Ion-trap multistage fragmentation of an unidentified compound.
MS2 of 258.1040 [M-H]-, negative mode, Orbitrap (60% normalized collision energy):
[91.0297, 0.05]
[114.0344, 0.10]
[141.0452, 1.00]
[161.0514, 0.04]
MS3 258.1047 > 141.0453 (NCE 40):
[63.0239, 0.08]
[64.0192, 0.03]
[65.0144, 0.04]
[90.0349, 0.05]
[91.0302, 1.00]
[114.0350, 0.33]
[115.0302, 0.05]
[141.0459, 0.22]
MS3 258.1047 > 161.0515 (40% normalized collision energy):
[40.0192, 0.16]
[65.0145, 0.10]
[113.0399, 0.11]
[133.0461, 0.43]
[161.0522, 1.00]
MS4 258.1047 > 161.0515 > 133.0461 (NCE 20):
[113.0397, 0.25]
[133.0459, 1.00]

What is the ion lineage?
C14H13FN3O- -(C5H8FNO)-> C9H5N2-
C14H13FN3O- -(C5H7NO)-> C9H6FN2- -(N2)-> C9H6F-
Question: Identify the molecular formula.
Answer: C14H14FN3O
Question: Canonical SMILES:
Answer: O=C(NCC1CC1)c1cc(-c2ccn[nH]2)ccc1F
